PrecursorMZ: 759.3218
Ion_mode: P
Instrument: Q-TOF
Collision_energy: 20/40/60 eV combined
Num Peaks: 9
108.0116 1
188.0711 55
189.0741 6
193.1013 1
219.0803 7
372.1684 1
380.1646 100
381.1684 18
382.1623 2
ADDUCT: [2M+H]+
FORMULA: C18H25N3O4S
FRAGMENTS: 188.0711 C11H10NO2+
SMILES: CCOc1ccc2cc(C(=O)N3CCC(CNS(C)(=O)=O)CC3)[nH]c2c1
